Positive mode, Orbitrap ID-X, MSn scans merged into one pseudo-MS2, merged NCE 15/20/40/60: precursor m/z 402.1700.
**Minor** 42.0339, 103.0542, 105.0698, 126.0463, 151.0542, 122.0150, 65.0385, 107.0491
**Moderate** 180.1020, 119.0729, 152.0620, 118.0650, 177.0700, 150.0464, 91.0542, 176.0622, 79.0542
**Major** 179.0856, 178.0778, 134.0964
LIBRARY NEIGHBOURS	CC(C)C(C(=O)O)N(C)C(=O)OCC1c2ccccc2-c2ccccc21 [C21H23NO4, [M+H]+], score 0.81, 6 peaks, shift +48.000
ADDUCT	[M+H]+
FORMULA	C25H23NO4
FRAGMENTS	179.0856 C14H11+, 178.0778 C14H10+, 134.0964 C9H12N+
DIAGNOSTIC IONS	91.0542 = benzyl/tropylium
CLASS	Amino acids, peptides, and analogues
GROUPS	carboxylic acid, carbamate, benzene ring
SMILES	CN(C(=O)OCC1c2ccccc2-c2ccccc21)C(Cc1ccccc1)C(=O)O
